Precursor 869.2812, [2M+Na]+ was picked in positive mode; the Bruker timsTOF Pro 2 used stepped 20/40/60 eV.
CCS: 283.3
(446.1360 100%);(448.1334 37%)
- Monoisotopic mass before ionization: 423.1462
- Formula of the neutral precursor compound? C22H22ClN5O2
